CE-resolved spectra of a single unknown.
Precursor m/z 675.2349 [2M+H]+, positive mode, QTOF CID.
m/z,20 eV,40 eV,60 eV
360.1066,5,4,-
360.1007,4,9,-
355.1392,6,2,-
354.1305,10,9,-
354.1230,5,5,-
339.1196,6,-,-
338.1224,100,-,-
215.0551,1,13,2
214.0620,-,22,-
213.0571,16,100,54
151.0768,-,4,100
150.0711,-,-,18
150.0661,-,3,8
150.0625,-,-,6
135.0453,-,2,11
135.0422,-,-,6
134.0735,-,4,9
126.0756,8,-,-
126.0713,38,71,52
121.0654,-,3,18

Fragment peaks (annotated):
338.1224 C17H21FNO3S+, 150.0711 C9H9FN+, 126.0713 C7H9FN+
Determine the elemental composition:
C17H20FNO3S
Propose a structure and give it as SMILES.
O=S(C)(=O)c1ccc(C(C)Nc2cc(C)ccc2F)cc1OC
